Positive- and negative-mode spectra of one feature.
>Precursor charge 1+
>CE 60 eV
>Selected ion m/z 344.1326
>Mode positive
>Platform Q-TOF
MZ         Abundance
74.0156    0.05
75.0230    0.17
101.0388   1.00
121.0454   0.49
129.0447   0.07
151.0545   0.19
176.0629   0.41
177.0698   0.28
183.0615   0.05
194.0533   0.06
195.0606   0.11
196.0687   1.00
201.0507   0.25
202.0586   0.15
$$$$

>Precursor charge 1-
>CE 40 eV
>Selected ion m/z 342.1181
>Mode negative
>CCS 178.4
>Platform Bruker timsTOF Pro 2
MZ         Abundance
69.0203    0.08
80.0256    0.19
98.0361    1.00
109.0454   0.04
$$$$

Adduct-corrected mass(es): 343.1253 from 344.1326 as [M+H]+, 343.1254 from 342.1181 as [M-H]-.
Empirical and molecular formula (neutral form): C17H15F2N5O
Which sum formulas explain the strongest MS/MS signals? from the [M-H]- precursor, 109.0454 C7H6F-, 69.0203 CHN4-
Identity: N-[1,2-bis(3-fluorophenyl)ethyl]-2-(1H-1,2,3,4-tetrazol-1-yl)acetamide
In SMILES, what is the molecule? O=C(Cn1cnnn1)NC(Cc1cccc(F)c1)c1cccc(F)c1
